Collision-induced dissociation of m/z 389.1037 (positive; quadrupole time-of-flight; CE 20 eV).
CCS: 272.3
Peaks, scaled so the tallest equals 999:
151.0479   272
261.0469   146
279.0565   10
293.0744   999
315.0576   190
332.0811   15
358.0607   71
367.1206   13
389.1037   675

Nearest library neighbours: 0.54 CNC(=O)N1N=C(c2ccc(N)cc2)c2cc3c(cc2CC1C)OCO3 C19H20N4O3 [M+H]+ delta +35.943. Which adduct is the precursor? [M+Na]+. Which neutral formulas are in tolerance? C19H18N4O2S (-1.6 ppm), C27H14N2 (-3.3 ppm), C16H16F6N2O (-6.0 ppm), C15H24ClFN2O3S (-9.7 ppm), C10H23FN2O9S (+10.0 ppm); 122 CHNOPSFCl formulas within 10 ppm. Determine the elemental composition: C19H18N4O2S. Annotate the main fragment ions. 358.0607 C18H13N3NaO2S+; 293.0744 C17H13N2OS+; 261.0469 C14H10N2NaS+; 151.0479 C5H8N2NaO2+. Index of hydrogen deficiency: 13. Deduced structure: CNC(=O)NC(=O)CCSc1nnc(-c2ccccc2)c2ccccc12.
